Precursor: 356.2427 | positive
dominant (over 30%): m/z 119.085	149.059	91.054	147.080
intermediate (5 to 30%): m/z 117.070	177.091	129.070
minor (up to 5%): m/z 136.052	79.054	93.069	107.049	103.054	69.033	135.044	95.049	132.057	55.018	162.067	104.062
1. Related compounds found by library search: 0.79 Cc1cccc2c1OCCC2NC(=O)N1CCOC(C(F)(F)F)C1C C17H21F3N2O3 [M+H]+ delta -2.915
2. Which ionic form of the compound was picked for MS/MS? [M+NH4]+
3. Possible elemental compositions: C19H30O5 (-1.3 ppm), C15H26F4N4 (-1.4 ppm), C12H27FN6O4 (+3.2 ppm); 12 CHNOPSFCl formulas within 5 ppm
4. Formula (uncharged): C19H30O5
5. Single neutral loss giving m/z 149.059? C10H25NO3
6. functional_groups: benzene ring
7. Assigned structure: C(COCc1cc2c(cc1CCC)OCO2)OCCOCCCC
8. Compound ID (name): Piperonyl butoxide
9. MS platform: Orbitrap ID-X
10. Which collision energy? NCE 60
